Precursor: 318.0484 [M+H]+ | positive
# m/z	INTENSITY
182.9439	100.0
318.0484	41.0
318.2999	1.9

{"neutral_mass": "317.0415", "formula": "C16H16BrNO", "smiles": "O=C(NCCCc1ccccc1)c1ccc(Br)cc1", "instrument": "Orbitrap ID-X", "collision_energy": "NCE 20"}
